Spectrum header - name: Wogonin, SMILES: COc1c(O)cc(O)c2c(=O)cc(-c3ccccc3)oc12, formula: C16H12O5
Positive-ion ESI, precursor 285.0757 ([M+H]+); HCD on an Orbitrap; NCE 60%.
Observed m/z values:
strong (>30%): 179.050 270.053
medium (5-30%): 131.049 140.011 144.057 151.054 168.006 168.057 171.045 213.055 224.047 241.050 242.058 252.042 269.045
